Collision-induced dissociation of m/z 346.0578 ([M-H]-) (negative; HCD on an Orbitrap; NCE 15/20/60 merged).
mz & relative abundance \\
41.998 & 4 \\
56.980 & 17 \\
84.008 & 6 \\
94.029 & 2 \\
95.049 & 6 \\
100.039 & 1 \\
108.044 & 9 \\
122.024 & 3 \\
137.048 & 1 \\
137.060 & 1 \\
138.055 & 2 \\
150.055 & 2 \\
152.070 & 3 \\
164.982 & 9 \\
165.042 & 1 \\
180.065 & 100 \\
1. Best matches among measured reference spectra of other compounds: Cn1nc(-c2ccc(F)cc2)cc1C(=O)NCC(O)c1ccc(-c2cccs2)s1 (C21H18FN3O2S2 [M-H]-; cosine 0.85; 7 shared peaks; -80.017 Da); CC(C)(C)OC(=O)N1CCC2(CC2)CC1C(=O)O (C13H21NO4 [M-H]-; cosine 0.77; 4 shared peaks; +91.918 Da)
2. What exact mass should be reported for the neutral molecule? 347.0650
3. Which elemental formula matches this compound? C17H17NO3S2
4. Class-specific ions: 41.998 = cyanate
5. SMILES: Cc1cc(C(=O)NCC(O)c2ccc(-c3cccs3)s2)c(C)o1
6. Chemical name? N-(2-{[2,2'-bithiophene]-5-yl}-2-hydroxyethyl)-2,5-dimethylfuran-3-carboxamide
